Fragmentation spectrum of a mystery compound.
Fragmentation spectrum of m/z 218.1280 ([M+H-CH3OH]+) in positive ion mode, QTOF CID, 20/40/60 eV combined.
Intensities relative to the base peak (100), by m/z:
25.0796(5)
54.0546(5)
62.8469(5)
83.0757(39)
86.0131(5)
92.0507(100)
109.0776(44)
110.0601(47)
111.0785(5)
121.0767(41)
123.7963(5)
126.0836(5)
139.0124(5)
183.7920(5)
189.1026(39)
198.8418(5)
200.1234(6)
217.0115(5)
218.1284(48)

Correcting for [M+H-CH3OH]+, the parent compound comes out at 218.1280 + 31.0189 = 249.1469 Da.
How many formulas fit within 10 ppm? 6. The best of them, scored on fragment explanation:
C13H19N3O2 -3.2 ppm, 74%
C10H20FN3O3 -7.8 ppm, 65%
C11H24NO3P -9.8 ppm, 46%
We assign C13H19N3O2, which fits the MS/MS peaks best (-3.2 ppm; RDBE = 6).
Taking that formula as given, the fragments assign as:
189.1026 C11H13N2O+, loss of CH3N
121.0767 C7H9N2+, loss of C5H7NO
110.0601 C6H8NO+, loss of C6H8N2
109.0776 C6H9N2+, loss of C6H7NO
92.0507 C6H6N+, loss of C6H10N2O
Proposed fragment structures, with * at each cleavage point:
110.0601 *CC1(C(*)=O)CCNC1
109.0776 *Nc1cccc(C)n1
92.0507 *c1cccc(C)n1
The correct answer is 3-(methoxymethyl)-N-(6-methylpyridin-2-yl)pyrrolidine-3-carboxamide, C13H19N3O2, SMILES COCC1(C(=O)Nc2cccc(C)n2)CCNC1.
Stereochemistry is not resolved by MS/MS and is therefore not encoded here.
